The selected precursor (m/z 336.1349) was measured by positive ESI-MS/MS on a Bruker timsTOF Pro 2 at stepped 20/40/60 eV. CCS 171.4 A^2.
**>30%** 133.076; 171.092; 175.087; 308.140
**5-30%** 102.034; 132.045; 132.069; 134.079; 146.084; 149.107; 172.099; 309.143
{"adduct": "[M+H]+", "formula": "C19H17N3O3", "groups": "amide; lactam; nitrile; benzene ring", "name": "2-[2-(2,2-dimethyl-3-oxo-1,2,3,4-tetrahydroquinoxalin-1-yl)-2-oxoethoxy]benzonitrile", "smiles": "CC1(C)C(=O)Nc2ccccc2N1C(=O)COc1ccccc1C#N"}
